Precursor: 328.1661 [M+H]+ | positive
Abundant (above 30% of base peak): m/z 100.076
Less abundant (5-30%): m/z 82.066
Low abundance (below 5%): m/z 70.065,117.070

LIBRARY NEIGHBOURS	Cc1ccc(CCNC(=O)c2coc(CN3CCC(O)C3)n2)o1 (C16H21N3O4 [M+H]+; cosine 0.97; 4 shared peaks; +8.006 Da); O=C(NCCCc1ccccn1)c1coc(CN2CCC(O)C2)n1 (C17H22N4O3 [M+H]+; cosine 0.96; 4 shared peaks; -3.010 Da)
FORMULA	C18H21N3O3
FRAGMENTS	100.076 C5H10NO+, 82.066 C5H8N+
GROUPS	amide, alcohol, tertiary amine, benzene ring, pyrrolidine
SMILES	O=C(NC1Cc2ccccc2C1)c1coc(CN2CCC(O)C2)n1
NAME	N-(2,3-dihydro-1H-inden-2-yl)-2-[(3-hydroxypyrrolidin-1-yl)methyl]-1,3-oxazole-4-carboxamide
INSTRUMENT	Bruker timsTOF Pro 2
COLLISION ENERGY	40 eV
CCS	181.6
